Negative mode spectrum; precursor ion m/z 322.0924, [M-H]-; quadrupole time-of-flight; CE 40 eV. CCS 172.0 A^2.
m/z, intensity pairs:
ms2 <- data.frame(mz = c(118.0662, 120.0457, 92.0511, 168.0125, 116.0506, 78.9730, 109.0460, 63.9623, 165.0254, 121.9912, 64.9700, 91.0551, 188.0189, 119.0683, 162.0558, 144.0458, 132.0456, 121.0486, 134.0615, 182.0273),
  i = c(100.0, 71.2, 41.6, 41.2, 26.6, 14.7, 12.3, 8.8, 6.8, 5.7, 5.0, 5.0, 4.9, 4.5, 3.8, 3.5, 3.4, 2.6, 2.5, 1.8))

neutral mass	323.0991
precursor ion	C16H17FNO3S-
formula	C16H18FNO3S
smiles	O=S(=O)(Cc1ccccc1F)NC(CO)Cc1ccccc1
